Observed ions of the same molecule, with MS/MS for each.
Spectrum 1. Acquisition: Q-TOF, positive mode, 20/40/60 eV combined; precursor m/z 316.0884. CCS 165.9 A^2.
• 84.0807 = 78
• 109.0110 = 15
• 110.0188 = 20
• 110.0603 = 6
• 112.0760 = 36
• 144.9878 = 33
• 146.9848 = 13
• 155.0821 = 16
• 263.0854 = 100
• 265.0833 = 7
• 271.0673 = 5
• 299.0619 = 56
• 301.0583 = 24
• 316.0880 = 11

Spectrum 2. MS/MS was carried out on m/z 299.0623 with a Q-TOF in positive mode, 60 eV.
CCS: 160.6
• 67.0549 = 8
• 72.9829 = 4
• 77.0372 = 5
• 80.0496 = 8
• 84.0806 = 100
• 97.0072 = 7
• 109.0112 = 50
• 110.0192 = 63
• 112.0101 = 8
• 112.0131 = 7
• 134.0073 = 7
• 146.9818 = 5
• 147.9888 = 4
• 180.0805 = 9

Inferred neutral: 315.0811 from 316.0884 as [M+H]+; 315.0816 from 299.0623 as [M+H-NH3]+
FORMULA	C13H18ClN3O2S
FRAGMENTS	from the [M+H]+ precursor, 299.0619 C13H16ClN2O2S+, 263.0854 C13H15N2O2S+, 144.9878 C6H6ClS+, 112.0760 C6H10NO+, 84.0807 C5H10N+
SMILES	NC(=O)N1CCCC(C(=O)NCCc2ccc(Cl)s2)C1
